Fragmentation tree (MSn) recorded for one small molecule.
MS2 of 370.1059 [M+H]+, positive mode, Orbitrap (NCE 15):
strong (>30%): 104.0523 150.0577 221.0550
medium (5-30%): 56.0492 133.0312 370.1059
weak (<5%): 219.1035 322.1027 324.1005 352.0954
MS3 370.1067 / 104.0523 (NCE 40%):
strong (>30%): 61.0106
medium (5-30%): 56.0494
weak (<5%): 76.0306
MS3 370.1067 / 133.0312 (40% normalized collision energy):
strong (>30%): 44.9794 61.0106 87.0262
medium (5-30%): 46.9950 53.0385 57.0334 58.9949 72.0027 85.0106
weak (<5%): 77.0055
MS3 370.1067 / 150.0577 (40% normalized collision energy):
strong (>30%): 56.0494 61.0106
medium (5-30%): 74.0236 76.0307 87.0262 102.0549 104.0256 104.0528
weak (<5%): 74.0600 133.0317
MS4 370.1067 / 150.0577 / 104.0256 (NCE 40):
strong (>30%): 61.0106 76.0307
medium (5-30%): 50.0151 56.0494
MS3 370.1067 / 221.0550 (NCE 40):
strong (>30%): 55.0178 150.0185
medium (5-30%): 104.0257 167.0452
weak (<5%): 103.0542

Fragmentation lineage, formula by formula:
C15H20N3O6S+, minus C11H10N2O6 gives C4H10NS+
C15H20N3O6S+, minus C10H11N3O4 gives C5H9O2S+
C15H20N3O6S+, minus C10H8N2O4 gives C5H12NO2S+
C15H20N3O6S+, minus C5H11NO2S gives C10H9N2O4+
1. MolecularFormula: C15H19N3O6S
2. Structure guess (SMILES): CSCCC(NC(=O)CCNC(=O)c1ccc([N+](=O)[O-])cc1)C(=O)O
